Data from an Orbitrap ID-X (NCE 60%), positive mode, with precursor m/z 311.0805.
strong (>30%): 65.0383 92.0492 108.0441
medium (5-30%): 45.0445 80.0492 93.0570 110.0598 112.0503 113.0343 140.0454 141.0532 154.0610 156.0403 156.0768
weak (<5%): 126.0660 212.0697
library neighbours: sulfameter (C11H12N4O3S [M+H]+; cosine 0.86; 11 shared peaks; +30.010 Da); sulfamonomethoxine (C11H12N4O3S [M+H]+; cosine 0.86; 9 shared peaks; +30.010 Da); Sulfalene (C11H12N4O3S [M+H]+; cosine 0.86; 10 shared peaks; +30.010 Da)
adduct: [M+H]+
candidate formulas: C10H16FN2O6P (+0.7 ppm), C15H10F4N2O (+1.0 ppm), C12H14N4O4S (-1.1 ppm), C10H8F2N8O2 (-1.9 ppm); 34 CHNOPSFCl formulas within 5 ppm
formula: C12H14N4O4S
fragments: 156.0768 C6H10N3O2+, 154.0610 C6H8N3O2+, 141.0532 C5H7N3O2+, 140.0454 C5H6N3O2+, 92.0492 C6H6N+
name: Sulfadoxine
smiles: COc1ncnc(NS(=O)(=O)c2ccc(N)cc2)c1OC
